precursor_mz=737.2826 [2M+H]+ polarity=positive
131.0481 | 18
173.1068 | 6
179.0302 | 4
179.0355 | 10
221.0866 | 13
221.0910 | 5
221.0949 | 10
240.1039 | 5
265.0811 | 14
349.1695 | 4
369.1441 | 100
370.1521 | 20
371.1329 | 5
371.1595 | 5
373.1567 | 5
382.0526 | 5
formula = C20H20N2O5
smiles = O=C(O)COc1cccc(C(=O)N2CCNC(=O)CC2c2ccccc2)c1
instrument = Bruker timsTOF Pro 2
collision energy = 40 eV
ccs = 258.5
